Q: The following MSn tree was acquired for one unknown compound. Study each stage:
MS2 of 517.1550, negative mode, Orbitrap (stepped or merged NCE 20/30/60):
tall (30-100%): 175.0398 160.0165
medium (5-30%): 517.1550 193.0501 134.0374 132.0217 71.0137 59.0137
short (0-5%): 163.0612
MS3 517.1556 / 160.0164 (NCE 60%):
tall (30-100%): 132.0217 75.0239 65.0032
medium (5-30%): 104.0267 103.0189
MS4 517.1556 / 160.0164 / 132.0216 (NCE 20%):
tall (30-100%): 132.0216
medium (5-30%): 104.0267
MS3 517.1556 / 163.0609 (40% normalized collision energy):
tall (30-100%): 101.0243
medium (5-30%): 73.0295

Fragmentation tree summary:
C22H29O14-, minus C13H25O11 gives C9H4O3-, minus CO gives C8H4O2-
C22H29O14-, minus C16H18O9 gives C6H11O5-
- Adduct: [M-H]-
- Give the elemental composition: C22H30O14
- What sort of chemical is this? Cinnamic acids and derivatives / Hydroxycinnamic acids and derivatives
- NP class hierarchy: Shikimates and Phenylpropanoids / Phenylpropanoids (C6-C3)
- Candidate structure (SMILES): COc1cc(C=CC(=O)OC2C(O)C(CO)OC2(CO)OC2OC(CO)C(O)C(O)C2O)ccc1O
- Identified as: Sibiricose A5
- List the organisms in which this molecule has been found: Polygala tenuifolia, Polygala sibirica and 1 more
